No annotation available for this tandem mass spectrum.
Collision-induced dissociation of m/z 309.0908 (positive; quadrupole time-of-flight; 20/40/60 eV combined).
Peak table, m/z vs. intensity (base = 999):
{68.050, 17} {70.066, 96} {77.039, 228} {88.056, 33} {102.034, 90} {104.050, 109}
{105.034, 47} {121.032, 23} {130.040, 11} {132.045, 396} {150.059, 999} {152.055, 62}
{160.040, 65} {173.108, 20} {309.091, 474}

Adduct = [M+H]+
Formula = C14H16N2O4S
Groups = amide, sulfone, benzene ring, pyrrolidine
Smiles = o1nc(CC(=O)N2CCC(S(C)(=O)=O)C2)c2ccccc12
Name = 2-(1,2-benzoxazol-3-yl)-1-(3-methanesulfonylpyrrolidin-1-yl)ethan-1-one
